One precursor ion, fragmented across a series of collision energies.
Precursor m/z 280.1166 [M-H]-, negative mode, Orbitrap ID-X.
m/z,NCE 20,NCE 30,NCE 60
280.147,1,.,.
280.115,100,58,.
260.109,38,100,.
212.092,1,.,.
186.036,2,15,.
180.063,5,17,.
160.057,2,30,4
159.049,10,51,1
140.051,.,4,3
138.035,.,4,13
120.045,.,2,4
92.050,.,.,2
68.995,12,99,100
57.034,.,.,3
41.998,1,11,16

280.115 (C12H17F3NO3-) dominates at low energy and 68.995 (CF3-) at high energy.
1. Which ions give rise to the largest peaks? 260.109 C12H16F2NO3-; 68.995 CF3-; 41.998 CNO-
2. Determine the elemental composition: C12H18F3NO3
3. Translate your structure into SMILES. CC(C)(C)OC(=O)N1CCC(C(=O)C(F)(F)F)CC1
